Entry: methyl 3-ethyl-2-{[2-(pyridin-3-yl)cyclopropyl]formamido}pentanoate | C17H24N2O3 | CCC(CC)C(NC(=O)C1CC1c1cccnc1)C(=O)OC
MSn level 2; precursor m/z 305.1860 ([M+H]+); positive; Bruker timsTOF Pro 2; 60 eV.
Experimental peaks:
m/z (Th)|Height|ion
118.066|100|C8H8N+
117.058|34|C8H7N+
91.055|26|C7H7+
146.061|7|C9H8NO+
128.050|3|C9H6N+
89.039|3|C7H5+
90.046|2|C7H6+
93.058|2|C6H7N+
Collision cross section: 186.1
